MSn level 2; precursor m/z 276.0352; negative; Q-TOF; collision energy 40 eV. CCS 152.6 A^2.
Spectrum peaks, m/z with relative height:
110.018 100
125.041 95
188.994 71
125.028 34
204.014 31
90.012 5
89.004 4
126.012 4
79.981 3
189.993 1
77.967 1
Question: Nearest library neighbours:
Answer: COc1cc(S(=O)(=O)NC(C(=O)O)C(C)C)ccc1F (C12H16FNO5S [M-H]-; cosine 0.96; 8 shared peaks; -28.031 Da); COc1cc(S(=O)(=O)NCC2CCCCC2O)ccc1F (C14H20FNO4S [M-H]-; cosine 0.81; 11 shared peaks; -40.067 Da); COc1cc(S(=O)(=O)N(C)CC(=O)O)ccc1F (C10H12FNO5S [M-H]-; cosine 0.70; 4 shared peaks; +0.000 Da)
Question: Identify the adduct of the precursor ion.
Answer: [M-H]-
Question: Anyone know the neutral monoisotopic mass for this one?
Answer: 277.0420
Question: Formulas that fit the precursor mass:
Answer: C10H12FNO5S (+1.6 ppm), C10H10ClF2N3O2 (-1.7 ppm), C11H13F2NOS2 (+6.5 ppm), C6H6ClF2N9 (+7.9 ppm); 40 CHNOPSFCl formulas within 10 ppm
Question: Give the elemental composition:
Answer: C10H12FNO5S
Question: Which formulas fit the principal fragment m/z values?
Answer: 204.014 C7H7FNO3S-, 125.041 C7H6FO-, 110.018 C6H3FO-
Question: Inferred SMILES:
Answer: COc1cc(S(=O)(=O)NC(C)C(=O)O)ccc1F
Question: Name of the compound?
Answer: (2R)-2-(4-fluoro-3-methoxybenzenesulfonamido)propanoic acid
